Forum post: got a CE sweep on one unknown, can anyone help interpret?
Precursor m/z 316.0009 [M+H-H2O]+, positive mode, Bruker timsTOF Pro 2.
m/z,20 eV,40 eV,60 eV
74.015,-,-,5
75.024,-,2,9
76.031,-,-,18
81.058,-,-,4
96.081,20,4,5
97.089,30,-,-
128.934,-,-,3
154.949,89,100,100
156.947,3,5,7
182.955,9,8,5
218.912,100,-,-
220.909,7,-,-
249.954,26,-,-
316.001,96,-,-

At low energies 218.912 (C6H4BrO2S+) dominates the spectrum; 154.949 (C6H4Br+) does so at high energies.
{"fragments": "249.954 C7H9BrNO2S+; 218.912 C6H4BrO2S+; 154.949 C6H4Br+; 97.089 C6H11N+; 96.081 C6H10N+; 76.031 C6H4+", "formula": "C12H16BrNO3S", "smiles": "CN(CC1(CO)CC1)S(=O)(=O)c1cccc(Br)c1"}
